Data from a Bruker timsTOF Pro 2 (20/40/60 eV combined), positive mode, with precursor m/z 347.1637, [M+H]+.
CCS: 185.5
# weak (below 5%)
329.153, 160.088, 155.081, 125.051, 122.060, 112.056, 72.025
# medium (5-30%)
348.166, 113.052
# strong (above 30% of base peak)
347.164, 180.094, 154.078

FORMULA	C16H19FN6O2
SMILES	Cc1noc(C2CC(=O)N(C3CN(c4nc(C)nc(C)c4F)C3)C2)n1
NAME	1-[1-(5-fluoro-2,6-dimethylpyrimidin-4-yl)azetidin-3-yl]-4-(3-methyl-1,2,4-oxadiazol-5-yl)pyrrolidin-2-one
